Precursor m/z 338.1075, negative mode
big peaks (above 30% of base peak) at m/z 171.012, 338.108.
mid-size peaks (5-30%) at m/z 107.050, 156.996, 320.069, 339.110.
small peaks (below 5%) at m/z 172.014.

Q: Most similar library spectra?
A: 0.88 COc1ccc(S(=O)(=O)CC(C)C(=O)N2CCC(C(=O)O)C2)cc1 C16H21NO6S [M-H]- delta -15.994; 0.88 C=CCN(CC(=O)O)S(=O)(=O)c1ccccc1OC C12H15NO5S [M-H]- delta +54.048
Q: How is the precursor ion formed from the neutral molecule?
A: [M-H]-
Q: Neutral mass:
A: 339.1140
Q: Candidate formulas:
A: C9H21N7O3S2 (+0.1 ppm), C16H21NO5S (+2.2 ppm), C18H23Cl2NO (-2.6 ppm), C11H19ClF5N3O (+3.2 ppm), C8H17F4N5O5 (-5.3 ppm); 63 CHNOPSFCl formulas within 10 ppm
Q: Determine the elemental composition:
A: C16H21NO5S
Q: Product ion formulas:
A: 171.012 C7H7O3S-; 156.996 C6H5O3S-; 107.050 C7H7O-
Q: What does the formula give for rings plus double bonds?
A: 7
Q: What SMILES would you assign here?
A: COc1ccccc1S(=O)(=O)N1C(C(=O)O)CC2CCCCC21
Q: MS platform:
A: Bruker timsTOF Pro 2
Q: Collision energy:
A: 20 eV
Q: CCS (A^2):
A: 173.4
